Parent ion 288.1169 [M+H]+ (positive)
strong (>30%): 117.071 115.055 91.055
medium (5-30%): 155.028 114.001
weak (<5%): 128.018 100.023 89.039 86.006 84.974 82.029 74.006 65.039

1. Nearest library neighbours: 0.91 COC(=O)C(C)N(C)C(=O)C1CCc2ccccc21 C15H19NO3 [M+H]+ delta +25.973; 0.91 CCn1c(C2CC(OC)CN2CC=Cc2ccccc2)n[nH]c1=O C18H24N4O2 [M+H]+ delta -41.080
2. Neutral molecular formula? C15H17N3OS
3. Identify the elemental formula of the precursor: C15H18N3OS+
4. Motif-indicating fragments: 91.055 = benzyl/tropylium
5. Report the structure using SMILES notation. CNc1snc(C)c1C(=O)NC1CCc2ccccc21
6. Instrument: Bruker timsTOF Pro 2
7. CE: 60 eV
8. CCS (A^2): 170.6
